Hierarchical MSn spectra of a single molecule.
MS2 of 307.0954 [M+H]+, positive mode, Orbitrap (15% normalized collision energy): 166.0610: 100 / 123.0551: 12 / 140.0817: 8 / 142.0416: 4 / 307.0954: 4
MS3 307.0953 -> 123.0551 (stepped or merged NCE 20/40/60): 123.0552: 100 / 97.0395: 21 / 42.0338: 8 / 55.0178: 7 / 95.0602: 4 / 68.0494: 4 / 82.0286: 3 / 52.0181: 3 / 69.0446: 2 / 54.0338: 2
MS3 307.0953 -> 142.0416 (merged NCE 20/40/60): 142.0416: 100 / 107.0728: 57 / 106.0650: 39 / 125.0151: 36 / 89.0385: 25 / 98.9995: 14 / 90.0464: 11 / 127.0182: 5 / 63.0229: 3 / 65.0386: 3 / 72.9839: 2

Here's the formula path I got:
C14H16ClN4O2+ -(C8H9ClN2O)-> C6H7N2O+
C14H16ClN4O2+ -(C7H7N3O2)-> C7H9ClN+
Write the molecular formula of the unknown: C14H15ClN4O2. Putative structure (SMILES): Cc1c(Cl)cccc1NC(=O)NCCn1ncccc1=O.
